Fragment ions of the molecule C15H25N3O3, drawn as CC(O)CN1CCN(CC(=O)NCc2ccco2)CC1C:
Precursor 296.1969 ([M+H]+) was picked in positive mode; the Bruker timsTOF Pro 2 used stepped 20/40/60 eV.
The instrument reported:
70.065 ... 3 C4H8N+ | 72.081 ... 3 C4H10N+ | 81.033 ... 22 C5H5O+ | 82.065 ... 3 C5H8N+ | 84.081 ... 6 C5H10N+ | 98.097 ... 3 C6H12N+ | 100.076 ... 4 C5H10NO+ | 102.092 ... 6 C5H12NO+ | 111.092 ... 20 C6H11N2+ | 156.126 ... 14 C8H16N2O+ | 171.150 ... 31 C9H19N2O+ | 296.197 ... 100 C15H26N3O3+
